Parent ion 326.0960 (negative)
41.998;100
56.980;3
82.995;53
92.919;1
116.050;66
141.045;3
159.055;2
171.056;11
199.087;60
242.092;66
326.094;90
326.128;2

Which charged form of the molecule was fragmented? [M-H]-. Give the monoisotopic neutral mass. 327.1041. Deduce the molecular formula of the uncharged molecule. C17H17N3O2S. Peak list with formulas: 242.092 C13H12N3O2-, 199.087 C12H11N2O-, 171.056 C10H7N2O-, 141.045 C9H5N2-, 116.050 C8H6N-, 82.995 C4H3S-, 41.998 CNO-. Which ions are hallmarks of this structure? 41.998 = cyanate. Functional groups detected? amide, benzene ring, indole, thiophene. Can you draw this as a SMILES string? N(CCCNC(=O)c1cc2ccccc2[nH]1)C(=O)c1cccs1. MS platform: Orbitrap ID-X, MSn scans merged into one pseudo-MS2. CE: NCE 20/30/40/60 merged.
